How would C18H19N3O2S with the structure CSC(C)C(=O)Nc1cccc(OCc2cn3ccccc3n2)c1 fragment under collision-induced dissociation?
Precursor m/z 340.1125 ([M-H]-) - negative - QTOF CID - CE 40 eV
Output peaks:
- 30-100%: 107.0381 / 134.0249 / 238.0989
- 5-30%: 108.0459 / 120.0459
- 0-5%: 160.0380
CCS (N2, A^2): 181.8
